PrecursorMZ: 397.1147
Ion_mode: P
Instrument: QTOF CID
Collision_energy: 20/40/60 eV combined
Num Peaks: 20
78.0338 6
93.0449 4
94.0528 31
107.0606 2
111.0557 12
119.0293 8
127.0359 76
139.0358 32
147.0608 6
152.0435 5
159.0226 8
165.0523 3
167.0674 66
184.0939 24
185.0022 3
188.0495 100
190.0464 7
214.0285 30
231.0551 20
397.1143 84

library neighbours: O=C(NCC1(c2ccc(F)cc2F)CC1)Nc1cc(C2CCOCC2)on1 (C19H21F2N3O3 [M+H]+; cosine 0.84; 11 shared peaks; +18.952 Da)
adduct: [M+H]+
formula: C17H18F2N4O3S
fragments: 190.0464 C11H6F2N+; 184.0939 C10H12F2N+; 167.0674 C10H9F2+; 139.0358 C8H5F2+; 127.0359 C7H5F2+; 119.0293 C8H4F+; 111.0557 C5H7N2O+; 94.0528 C5H6N2+
groups: sulfonamide, urea, benzene ring, pyridine, aryl fluoride
smiles: c1(F)cc(F)ccc1C1(CNC(=O)Nc2ccc(S(=O)(=O)NC)cn2)CC1
